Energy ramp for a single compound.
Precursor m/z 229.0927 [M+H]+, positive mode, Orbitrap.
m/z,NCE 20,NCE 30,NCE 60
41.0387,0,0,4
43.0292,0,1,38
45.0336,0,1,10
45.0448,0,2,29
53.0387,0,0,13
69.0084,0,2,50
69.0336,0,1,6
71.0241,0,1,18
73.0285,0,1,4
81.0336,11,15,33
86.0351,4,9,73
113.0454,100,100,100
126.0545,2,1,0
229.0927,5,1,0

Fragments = 113.0454 C3H5N4O+, 81.0336 C5H5O+, 53.0387 C4H5+
Formula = C8H12N4O4
Smiles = Nc1ncn(C2CC(O)C(CO)O2)c(=O)n1
Name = Decitabine
